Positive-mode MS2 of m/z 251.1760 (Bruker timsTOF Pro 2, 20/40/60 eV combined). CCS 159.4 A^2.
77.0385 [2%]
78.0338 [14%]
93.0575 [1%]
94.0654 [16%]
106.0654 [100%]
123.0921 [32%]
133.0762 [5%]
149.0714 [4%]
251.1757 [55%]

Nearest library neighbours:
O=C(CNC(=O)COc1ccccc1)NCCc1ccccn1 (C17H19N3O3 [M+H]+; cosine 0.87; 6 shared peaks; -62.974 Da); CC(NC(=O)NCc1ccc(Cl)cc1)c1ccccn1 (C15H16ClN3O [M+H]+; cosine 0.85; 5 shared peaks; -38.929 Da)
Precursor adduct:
[M+H]+
Formulas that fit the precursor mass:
C14H22N2O2 (+2.4 ppm), C12H27O3P (-4.2 ppm), C13H27ClO2 (-4.9 ppm), C9H23ClN6 (+5.8 ppm); 7 CHNOPSFCl formulas within 10 ppm
Molecular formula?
C14H22N2O2
State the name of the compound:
2-hydroxy-3,3-dimethyl-N-[2-(pyridin-2-yl)ethyl]pentanamide
What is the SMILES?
CCC(C)(C)C(O)C(=O)NCCc1ccccn1
